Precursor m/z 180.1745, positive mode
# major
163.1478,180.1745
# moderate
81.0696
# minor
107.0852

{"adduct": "[M+H]+", "formula": "C12H21N", "fragments": "163.1478 C12H19+, 81.0696 C6H9+", "class": "Organonitrogen compounds / Amines", "name": "rimantadine", "smiles": "CC(N)C12CC3CC(CC(C3)C1)C2", "instrument": "Orbitrap ID-X", "collision_energy": "NCE 20"}
